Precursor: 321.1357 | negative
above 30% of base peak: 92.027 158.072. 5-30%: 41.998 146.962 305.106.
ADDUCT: [M-H]-
CANDIDATE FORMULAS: C18H18N4O2 (0.0 ppm), C10H19F5N4O2 (+0.5 ppm), C12H23ClF4N2O (-1.6 ppm), C13H18F4N4O (+4.0 ppm); 21 CHNOPSFCl formulas within 5 ppm
FORMULA: C18H18N4O2
FRAGMENTS: 158.072 C9H8N3-; 92.027 C6H4O-; 41.998 CNO-
SMILES: COc1cccc(C(=O)NCc2ccnc(-c3cnn(C)c3)c2)c1
INSTRUMENT: Orbitrap ID-X
COLLISION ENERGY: NCE 60%
